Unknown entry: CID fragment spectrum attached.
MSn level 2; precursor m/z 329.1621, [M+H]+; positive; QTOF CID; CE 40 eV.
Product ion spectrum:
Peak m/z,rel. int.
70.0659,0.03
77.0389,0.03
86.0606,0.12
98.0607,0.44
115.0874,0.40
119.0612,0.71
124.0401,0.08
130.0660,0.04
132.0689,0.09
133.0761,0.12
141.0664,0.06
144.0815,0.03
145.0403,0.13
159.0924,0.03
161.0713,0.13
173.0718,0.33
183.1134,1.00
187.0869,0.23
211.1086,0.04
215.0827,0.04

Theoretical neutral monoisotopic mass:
328.1535
Formula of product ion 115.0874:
C5H11N2O+
What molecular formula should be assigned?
C17H20N4O3
Hydrogen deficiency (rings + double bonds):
10
Substructures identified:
amide; benzene ring; pyrrolidine
Name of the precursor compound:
1-[4-(3-phenyl-1,2,4-oxadiazol-5-yl)butanoyl]pyrrolidine-3-carboxamide
Canonical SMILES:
c1ccccc1-c1noc(CCCC(=O)N2CCC(C(N)=O)C2)n1
